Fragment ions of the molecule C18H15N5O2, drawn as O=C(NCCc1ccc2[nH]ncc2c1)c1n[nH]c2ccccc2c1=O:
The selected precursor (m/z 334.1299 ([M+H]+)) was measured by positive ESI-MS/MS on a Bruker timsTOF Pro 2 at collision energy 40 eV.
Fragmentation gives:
(90.034, 3%) (91.055, 6%) (117.045, 5%) (117.058, 4%) (118.066, 14%) (128.050, 5%) (145.040, 40%) (145.077, 100%) (162.103, 5%) (173.035, 16%)
